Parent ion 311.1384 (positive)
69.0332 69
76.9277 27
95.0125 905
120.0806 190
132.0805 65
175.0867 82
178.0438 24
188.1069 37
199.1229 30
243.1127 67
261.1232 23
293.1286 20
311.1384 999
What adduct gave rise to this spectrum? [M+H]+
Uncharged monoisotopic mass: 310.1317
Molecular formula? C18H18N2O3
Proposed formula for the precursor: C18H19N2O3+
Give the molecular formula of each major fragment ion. 243.1127 C14H15N2O2+, 175.0867 C10H11N2O+, 120.0806 C8H10N+, 95.0125 C5H3O2+, 69.0332 C4H5O+
What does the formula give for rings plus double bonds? 11
Predicted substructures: amide, benzene ring, furan
Resolved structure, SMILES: c12ccc(NC(=O)C3CC3)cc1CN(C(=O)c1ccco1)CC2
Which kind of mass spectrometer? Orbitrap ID-X
Energy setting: merged NCE 20/45/60
